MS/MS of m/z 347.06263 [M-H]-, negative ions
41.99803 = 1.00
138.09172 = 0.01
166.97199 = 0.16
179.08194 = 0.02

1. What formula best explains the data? C17H17ClN2O2S
2. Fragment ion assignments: 166.97199 C8H4ClS-; 41.99803 CNO-
3. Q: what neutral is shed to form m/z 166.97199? C9H12N2O2
4. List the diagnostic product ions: 41.99803 = cyanate
5. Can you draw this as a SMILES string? c1ccc2c(Cl)c(C(=O)NN=C3CC(=O)CC(C)(C)C3)sc2c1
6. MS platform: Orbitrap ID-X
7. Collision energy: NCE 60
